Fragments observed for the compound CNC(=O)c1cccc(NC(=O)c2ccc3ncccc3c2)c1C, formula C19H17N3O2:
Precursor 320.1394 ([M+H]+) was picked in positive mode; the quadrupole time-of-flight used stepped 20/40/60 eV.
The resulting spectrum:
tall (30-100%): 128.050 [C9H6N+], 156.045 [C10H6NO+], 289.098 [C18H13N2O2+], 320.140 [C19H18N3O2+]. medium (5-30%): 77.038 [C6H5+], 101.039 [C8H5+], 160.040 [C9H6NO2+], 261.102 [C17H13N2O+], 263.117 [C17H15N2O+]. short (0-5%): 91.054 [C7H7+], 104.050 [C7H6N+], 271.086 [C18H11N2O+].
